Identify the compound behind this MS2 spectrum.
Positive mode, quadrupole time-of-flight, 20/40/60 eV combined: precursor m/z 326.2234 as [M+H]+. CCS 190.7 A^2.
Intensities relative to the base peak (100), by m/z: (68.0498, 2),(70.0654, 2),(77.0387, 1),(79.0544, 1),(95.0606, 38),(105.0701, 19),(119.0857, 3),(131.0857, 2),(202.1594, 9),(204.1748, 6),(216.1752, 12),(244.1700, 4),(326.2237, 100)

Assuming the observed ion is [M+H]+, M is 326.2234 - 1.0073 = 325.2161 Da.
We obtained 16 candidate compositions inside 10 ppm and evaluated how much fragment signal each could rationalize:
C17H28FN3O2 -1.3 ppm, 96%
C20H27N3O +2.2 ppm, 100%
C13H24FN9 +6.9 ppm, 96%
C17H31N3OS -8.2 ppm, 96%
Chosen: C20H27N3O. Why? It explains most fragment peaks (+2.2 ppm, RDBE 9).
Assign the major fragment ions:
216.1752 C15H22N+, loss of C5H6N2O
204.1748 C14H22N+, loss of C6H6N2O
202.1594 C14H20N+, loss of C6H8N2O
105.0701 C8H9+, loss of C12H19N3O
95.0606 C5H7N2+, loss of C15H21NO
Fragment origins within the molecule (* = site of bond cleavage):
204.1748 *N1CCC(CCc2ccc(C)cc2)CC1
202.1594 *N1CCC(CCc2ccc(C)cc2)CC1
105.0701 *Cc1ccc(C)cc1
95.0606 *Cn1cc(C)cn1
Confirmed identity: 2-(4-methyl-1H-pyrazol-1-yl)-1-{4-[2-(4-methylphenyl)ethyl]piperidin-1-yl}ethan-1-one, C20H27N3O, Cc1ccc(CCC2CCN(C(=O)Cn3cc(C)cn3)CC2)cc1
